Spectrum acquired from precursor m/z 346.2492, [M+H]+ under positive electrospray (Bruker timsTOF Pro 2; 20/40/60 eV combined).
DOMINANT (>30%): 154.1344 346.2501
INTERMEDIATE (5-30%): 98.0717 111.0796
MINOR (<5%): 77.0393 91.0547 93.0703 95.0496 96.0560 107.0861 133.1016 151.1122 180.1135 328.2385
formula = C20H31N3O2
fragments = 154.1344 C8H16N3+, 151.1122 C10H15O+, 111.0796 C7H11O+, 98.0717 C4H8N3+, 93.0703 C7H9+
smiles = CC(C)Cc1cc(NC(=O)CC23CC4CC(CC(O)(C4)C2)C3)n(C)n1
